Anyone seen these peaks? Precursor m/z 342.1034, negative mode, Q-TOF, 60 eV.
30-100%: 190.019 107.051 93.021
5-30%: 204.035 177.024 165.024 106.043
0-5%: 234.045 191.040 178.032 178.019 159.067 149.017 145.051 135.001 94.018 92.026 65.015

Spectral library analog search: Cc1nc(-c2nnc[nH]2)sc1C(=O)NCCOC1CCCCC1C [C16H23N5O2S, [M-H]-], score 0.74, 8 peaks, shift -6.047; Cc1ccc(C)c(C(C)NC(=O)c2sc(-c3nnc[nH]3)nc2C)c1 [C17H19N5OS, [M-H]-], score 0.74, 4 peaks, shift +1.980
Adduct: [M-H]-
Formulas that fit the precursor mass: C16H17N5O2S (+1.1 ppm), C13H21ClF3N3S (+2.9 ppm), C14H16F3N5S (+8.2 ppm), C13H18ClF4N3O (+9.4 ppm); 69 CHNOPSFCl formulas within 10 ppm
What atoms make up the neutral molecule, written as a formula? C16H17N5O2S
Which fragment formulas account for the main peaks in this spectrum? 234.045 C9H8N5OS-, 204.035 C8H6N5S-, 190.019 C7H4N5S-, 178.019 C6H4N5S-, 177.024 C7H5N4S-, 165.024 C6H5N4S-, 107.051 C7H7O-
Detected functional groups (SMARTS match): amide; benzene ring; thiazole
Q: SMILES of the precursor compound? Cc1cccc(OCCNC(=O)c2sc(-c3nnc[nH]3)nc2C)c1
